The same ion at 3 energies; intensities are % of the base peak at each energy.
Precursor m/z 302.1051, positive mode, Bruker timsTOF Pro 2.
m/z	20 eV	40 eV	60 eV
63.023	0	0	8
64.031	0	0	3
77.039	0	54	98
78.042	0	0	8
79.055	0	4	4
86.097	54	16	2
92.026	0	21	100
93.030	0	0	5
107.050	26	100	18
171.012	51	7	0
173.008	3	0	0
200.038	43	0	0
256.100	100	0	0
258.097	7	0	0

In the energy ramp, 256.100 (C12H18NO3S+) starts as the base peak and 92.026 (C6H4O+) ends as it.
1. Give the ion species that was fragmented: [M+H]+
2. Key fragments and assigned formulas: 256.100 C12H18NO3S+; 200.038 C8H10NO3S+; 171.012 C7H7O3S+; 107.050 C7H7O+; 92.026 C6H4O+; 86.097 C5H12N+; 77.039 C6H5+
3. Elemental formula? C13H19NO5S
4. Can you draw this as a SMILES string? COc1cccc(S(=O)(=O)N(CC(=O)O)CC(C)C)c1
